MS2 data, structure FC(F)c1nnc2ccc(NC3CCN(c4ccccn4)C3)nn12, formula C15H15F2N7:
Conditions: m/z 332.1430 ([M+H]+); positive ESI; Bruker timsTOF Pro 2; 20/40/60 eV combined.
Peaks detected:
#ProductMz	RA	label
145.076	100	C9H9N2+
332.143	46	C15H16F2N7+
312.137	46	C15H15FN7+
78.034	17	C5H4N+
147.092	12	C9H11N2+
132.068	10
119.061	10	C7H7N2+
107.061	10	C6H7N2+
118.065	9	C8H8N+
187.098	9
131.061	7	C8H7N2+
168.068	6	C6H7FN5+
130.065	5	C9H8N+
117.056	4
160.087	3	C9H10N3+
105.047	2	C6H5N2+
CCS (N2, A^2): 171.3
